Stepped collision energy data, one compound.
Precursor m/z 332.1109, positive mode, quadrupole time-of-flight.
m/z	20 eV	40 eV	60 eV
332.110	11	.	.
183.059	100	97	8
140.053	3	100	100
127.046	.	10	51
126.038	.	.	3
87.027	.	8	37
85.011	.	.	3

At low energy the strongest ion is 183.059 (C8H11N2OS+), but at high energy 140.053 (C7H10NS+) outgrows it.
Q: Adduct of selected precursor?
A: [M+H]+
Q: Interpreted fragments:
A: 183.059 C8H11N2OS+, 140.053 C7H10NS+, 127.046 C6H9NS+, 87.027 C4H7S+
Q: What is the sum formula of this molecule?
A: C13H21N3O3S2
Q: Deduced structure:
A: Cc1nc(CCNC(=O)N2CCS(=O)(=O)CC2C)sc1C
